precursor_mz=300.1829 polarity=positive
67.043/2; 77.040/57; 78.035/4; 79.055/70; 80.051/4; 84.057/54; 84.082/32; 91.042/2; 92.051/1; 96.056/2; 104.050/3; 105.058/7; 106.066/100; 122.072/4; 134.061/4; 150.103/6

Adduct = [M+H]+
Neutral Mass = 299.1746
Candidate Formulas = C8H23ClFN9 (+2.4 ppm), C16H21N5O (+3.4 ppm), C11H27FN3O3P (-6.0 ppm), C12H27ClFN3O2 (-6.5 ppm); 15 CHNOPSFCl formulas within 10 ppm
Formula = C16H21N5O
Diagnostic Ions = 84.082 = tetrahydropyridinium (piperidine type)
Rdbe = 9
Groups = amide, piperidine
Smiles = Cc1nc(C2CCCCN2C(=O)c2cc[nH]c2C2CC2)n[nH]1
Instrument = Bruker timsTOF Pro 2
Collision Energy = 60 eV
Ccs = 169.2
